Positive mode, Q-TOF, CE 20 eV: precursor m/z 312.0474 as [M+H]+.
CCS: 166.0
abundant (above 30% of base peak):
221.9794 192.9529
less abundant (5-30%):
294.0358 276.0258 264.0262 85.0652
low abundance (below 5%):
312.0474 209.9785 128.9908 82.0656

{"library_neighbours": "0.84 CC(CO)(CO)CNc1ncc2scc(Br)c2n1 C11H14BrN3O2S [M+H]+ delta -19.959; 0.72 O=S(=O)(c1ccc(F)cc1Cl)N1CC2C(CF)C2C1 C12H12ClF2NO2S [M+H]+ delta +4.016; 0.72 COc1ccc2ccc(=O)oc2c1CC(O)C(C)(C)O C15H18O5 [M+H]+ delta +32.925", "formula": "C11H15ClFNO4S", "smiles": "CC(CO)(CO)CNS(=O)(=O)c1cc(F)cc(Cl)c1"}
